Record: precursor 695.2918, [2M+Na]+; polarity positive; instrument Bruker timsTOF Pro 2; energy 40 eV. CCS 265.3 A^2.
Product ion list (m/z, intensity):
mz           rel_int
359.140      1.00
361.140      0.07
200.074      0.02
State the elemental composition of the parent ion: C34H48N4NaO6S2+. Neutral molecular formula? C17H24N2O3S. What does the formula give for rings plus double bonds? 7. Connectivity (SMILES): O=C(NCCCS(=O)(=O)c1ccccc1)NC1CC2CCC1C2. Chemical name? 1-[3-(benzenesulfonyl)propyl]-3-{bicyclo[2.2.1]heptan-2-yl}urea.
